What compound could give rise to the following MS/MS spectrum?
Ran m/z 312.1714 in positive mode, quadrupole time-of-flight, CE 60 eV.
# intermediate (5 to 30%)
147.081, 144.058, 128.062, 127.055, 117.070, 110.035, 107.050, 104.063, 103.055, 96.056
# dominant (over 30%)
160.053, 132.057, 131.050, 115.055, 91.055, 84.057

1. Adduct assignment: [M+H]+
2. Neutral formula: C18H21N3O2
3. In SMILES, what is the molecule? COc1ccccc1C1CC1C(=O)Nc1ccnn1C1CCC1
